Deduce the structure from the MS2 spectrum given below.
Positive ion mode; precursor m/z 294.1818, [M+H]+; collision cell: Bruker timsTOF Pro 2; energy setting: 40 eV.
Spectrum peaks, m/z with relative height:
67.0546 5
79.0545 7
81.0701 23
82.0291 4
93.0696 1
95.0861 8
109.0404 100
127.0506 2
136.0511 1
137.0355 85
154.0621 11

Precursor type [M+H]+; M(neutral) = 294.1818 - 1.0073 = 293.1745 Da.
Candidates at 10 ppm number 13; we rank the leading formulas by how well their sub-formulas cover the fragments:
C15H23N3O3 +2.0 ppm, 100%
C13H28NO4P -3.7 ppm, 94%
C14H28ClNO3 -4.3 ppm, 79%
C13H20FN7 -6.5 ppm, 61%
C15H23N3O3 is favoured by the fragmentation data (+2.0 ppm; RDBE 6).
Here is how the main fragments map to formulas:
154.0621 C6H8N3O2+, loss of C9H16O
137.0355 C6H5N2O2+, loss of C9H19NO
109.0404 C5H5N2O+, loss of C10H19NO2
95.0861 C7H11+, loss of C8H13N3O3
81.0701 C6H9+, loss of C9H15N3O3
79.0545 C6H7+, loss of C9H17N3O3
67.0546 C5H7+, loss of C10H17N3O3
Candidate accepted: COc1cnc(C(=O)NCC2(C(C)CCO)CCC2)nc1, C15H23N3O3.
